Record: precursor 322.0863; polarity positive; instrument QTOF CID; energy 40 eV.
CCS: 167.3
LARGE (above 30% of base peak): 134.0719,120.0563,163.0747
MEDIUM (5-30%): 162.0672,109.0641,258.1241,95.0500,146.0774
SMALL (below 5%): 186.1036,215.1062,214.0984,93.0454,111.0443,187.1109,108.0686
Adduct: [M+H]+
Formula: C14H15N3O4S
Smiles: Cc1cc(S(=O)(=O)N2CCC(=O)Nc3cccnc32)c(C)o1
